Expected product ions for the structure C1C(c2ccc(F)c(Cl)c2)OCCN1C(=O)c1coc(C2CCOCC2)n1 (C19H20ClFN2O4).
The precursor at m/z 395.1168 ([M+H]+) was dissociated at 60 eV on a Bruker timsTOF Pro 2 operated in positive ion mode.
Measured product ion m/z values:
  94.066 (100) = C6H8N+
  96.081 (42) = C6H10N+
  106.065 (54) = C7H8N+
  122.060 (80) = C7H8NO+
  134.055 (85)
  148.056 (53) = C9H7FN+
  150.055 (72) = C8H8NO2+
  152.071 (52) = C8H10NO2+
